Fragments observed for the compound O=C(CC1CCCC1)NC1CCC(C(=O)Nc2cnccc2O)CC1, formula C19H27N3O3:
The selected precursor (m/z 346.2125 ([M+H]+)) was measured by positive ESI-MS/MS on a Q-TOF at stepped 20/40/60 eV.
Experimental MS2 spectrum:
m/z (Th)	INTENSITY	assignment
83.086	3	C6H11+
111.056	100	C5H7N2O+
126.092	63	C7H12NO+
175.087	3	C10H11N2O+
200.119	3	C12H14N3+
218.130	21	C12H16N3O+
236.165	2	C14H22NO2+
328.202	6	C19H26N3O2+
346.213	43	C19H28N3O3+
CCS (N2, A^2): 187.7
